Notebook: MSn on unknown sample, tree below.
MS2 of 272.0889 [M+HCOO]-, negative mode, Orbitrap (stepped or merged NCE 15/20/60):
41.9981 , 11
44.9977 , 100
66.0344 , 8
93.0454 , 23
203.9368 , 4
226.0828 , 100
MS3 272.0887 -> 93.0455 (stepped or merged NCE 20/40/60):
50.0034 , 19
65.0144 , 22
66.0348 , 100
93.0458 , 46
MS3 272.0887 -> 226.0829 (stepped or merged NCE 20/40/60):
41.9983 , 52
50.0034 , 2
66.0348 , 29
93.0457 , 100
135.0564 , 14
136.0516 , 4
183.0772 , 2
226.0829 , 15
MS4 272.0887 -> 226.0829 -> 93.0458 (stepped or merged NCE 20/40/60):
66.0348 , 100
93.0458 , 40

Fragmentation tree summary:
C10H14N3O6- -(C5H9NO6)-> C5H5N2-
C10H14N3O6- -(CH2O2)-> C9H12N3O4- -(C4H7NO4)-> C5H5N2-
{"formula": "C9H13N3O4", "class": "Pyrimidine nucleosides / Pyrimidine 2-deoxyribonucleosides", "smiles": "Nc1ccn(C2CC(O)C(CO)O2)c(=O)n1"}
